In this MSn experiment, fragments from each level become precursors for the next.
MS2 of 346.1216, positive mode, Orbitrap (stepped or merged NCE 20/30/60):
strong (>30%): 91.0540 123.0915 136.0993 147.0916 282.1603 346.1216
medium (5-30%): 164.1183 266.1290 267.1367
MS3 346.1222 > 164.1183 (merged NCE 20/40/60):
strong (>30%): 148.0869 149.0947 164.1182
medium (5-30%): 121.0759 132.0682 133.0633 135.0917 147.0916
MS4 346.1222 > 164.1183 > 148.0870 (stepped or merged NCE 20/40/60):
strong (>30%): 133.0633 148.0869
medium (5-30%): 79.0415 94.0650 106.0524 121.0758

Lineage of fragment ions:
C17H20N3O3S+ -(C8H6O3S)-> C9H14N3+ -(CH4)-> C8H10N3+
adduct	[M+H]+
formula	C17H19N3O3S
smiles	Cc1cc2c(cc1NC(=O)Cc1ccccc1)N(C)S(=O)(=O)N2C
